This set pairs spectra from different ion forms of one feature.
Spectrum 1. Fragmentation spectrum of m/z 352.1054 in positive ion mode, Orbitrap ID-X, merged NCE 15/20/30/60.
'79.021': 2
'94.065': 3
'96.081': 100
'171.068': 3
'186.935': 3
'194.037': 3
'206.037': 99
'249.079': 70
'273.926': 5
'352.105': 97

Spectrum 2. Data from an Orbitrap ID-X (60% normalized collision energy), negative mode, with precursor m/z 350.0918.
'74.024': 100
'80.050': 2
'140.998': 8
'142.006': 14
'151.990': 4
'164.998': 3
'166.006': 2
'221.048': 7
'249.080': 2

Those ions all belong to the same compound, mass 351.0981 from 352.1054 as [M+H]+, 351.0991 from 350.0918 as [M-H]-.
Which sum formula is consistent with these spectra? C16H18ClN3O4. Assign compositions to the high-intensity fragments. from the [M+H]+ precursor, 249.079 C13H14ClN2O+; 206.037 C11H9ClNO+; 194.037 C10H9ClNO+; 96.081 C6H10N+; 94.065 C6H8N+. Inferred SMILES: c1c(Cl)ccc2oc(C3CCN(CC(=O)NCC(=O)O)CC3)nc12.
